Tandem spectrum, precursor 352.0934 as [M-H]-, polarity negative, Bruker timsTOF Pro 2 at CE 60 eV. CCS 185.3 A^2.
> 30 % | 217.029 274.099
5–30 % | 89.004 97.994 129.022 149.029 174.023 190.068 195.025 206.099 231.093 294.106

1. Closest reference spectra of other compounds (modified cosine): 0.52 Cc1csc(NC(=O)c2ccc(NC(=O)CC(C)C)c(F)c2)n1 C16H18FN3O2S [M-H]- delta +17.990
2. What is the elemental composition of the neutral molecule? C16H17F2N3O2S
3. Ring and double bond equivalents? 9
4. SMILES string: CC(C)(C)CC(=O)Nc1c(F)cc(C(=O)Nc2nccs2)cc1F
5. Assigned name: 4-(3,3-dimethylbutanamido)-3,5-difluoro-N-(1,3-thiazol-2-yl)benzamide
